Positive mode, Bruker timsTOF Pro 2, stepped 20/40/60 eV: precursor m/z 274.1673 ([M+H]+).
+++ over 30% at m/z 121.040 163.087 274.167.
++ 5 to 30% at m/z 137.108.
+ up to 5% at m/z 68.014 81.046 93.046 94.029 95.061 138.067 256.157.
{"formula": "C14H19N5O", "smiles": "Cc1n[nH]c(C)c1NC(=O)c1cnn2c1CC(C)CC2"}
